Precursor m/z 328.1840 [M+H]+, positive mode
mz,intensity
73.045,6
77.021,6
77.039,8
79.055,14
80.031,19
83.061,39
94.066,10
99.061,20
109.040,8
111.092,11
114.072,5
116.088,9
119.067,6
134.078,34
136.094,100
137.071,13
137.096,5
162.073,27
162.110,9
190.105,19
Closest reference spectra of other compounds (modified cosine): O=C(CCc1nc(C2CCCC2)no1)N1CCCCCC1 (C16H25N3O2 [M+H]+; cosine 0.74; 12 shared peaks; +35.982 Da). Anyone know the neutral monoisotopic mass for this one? 327.1758. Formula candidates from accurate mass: C11H21N9O3 (0.0 ppm), C17H27FNO2P (+1.2 ppm), C16H23F2N3O2 (+2.7 ppm), C21H26ClN (+4.1 ppm), C9H26N7O4P (-5.1 ppm); 29 CHNOPSFCl formulas within 10 ppm. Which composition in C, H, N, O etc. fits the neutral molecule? C16H23F2N3O2. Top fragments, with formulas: 190.105 C9H14F2NO+; 162.073 C7H10F2NO+; 136.094 C6H12F2N+; 134.078 C6H10F2N+; 99.061 C6H8F+; 83.061 C4H7N2+; 80.031 C2H4F2N+; 79.055 C6H7+. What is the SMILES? O=C(CCc1nc(C2CCCC2)no1)N1CCCCC1C(F)F. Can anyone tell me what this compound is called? 3-(3-cyclopentyl-1,2,4-oxadiazol-5-yl)-1-[2-(difluoromethyl)piperidin-1-yl]propan-1-one. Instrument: Bruker timsTOF Pro 2. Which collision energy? 60 eV. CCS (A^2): 176.9.
